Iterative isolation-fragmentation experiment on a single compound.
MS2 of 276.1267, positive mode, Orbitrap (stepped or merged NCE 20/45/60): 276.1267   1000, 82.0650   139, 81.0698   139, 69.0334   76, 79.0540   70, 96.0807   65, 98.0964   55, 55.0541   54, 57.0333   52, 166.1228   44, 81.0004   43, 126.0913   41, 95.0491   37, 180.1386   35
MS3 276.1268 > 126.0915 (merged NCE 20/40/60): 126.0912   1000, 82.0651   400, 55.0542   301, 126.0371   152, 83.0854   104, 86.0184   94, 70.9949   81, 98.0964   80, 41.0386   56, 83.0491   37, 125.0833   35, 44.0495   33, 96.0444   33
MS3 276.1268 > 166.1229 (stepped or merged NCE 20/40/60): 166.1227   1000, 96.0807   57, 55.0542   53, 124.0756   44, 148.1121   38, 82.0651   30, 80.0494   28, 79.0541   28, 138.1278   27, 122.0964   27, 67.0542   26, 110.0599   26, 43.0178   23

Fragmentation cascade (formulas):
C12H22NO4S+ -(C5H10O3S)-> C7H12NO+
C12H22NO4S+ -(C2H6O3S)-> C10H16NO+
{"adduct": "[M+H]+", "formula": "C12H21NO4S", "smiles": "CC1(C(=O)N2CCC(CS(C)(=O)=O)CC2)COC1"}
